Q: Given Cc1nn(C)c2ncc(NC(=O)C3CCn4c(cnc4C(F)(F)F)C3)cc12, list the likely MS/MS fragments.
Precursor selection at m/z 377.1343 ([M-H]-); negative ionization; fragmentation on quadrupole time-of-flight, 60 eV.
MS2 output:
strong (>30%): 105.034 146.060 148.025 161.084
medium (5-30%): 67.020 120.058 135.017 149.051 173.033 174.041 187.049 189.065
weak (<5%): 128.018 145.050 172.052
Collision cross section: 191.7
